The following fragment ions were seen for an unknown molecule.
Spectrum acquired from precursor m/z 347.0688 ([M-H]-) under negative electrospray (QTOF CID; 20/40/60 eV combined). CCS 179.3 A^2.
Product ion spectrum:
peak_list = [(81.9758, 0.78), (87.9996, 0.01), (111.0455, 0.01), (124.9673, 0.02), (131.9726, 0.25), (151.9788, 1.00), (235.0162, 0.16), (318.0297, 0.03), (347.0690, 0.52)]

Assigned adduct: [M-H]-. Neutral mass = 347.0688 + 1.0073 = 348.0761 Da.
116 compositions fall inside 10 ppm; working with C14H15F3N2O3S (+1.5 ppm; RDBE 7).
Fragment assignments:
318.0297 C12H9F3N2O3S-, loss of C2H5
235.0162 C8H6F3N2OS-, loss of C6H8O2
151.9788 C4HF3NS-, loss of C10H13NO3
131.9726 C4F2NS-, loss of C10H14FNO3
81.9758 C3NS-, loss of C11H14F3NO3
Observed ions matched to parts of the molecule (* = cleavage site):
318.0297 *C(NC(=O)c1ccc(COC)o1)c1nc(C(F)(F)F)cs1
235.0162 *C(=O)NC(CC)c1nc(C(F)(F)F)cs1
151.9788 *c1nc(C(F)(F)F)cs1
81.9758 *c1csc(*)n1
Solution: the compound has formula C14H15F3N2O3S and SMILES C(=O)(NC(CC)c1nc(C(F)(F)F)cs1)c1ccc(COC)o1.
